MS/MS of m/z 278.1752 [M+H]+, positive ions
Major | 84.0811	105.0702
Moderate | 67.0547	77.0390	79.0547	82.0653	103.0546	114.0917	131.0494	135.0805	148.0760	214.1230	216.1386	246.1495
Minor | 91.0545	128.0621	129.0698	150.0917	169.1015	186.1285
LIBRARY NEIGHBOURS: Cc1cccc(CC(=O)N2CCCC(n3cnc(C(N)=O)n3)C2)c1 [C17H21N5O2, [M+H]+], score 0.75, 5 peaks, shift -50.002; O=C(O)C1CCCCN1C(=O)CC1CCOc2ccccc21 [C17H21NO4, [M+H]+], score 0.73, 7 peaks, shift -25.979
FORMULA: C16H23NO3
DIAGNOSTIC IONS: 77.0390 = phenyl
GROUPS: amide, methoxy, benzene ring
SMILES: COCc1cccc(CC(=O)NC2CCC2COC)c1
INSTRUMENT: Bruker timsTOF Pro 2
COLLISION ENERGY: 20/40/60 eV combined
CCS: 246.4
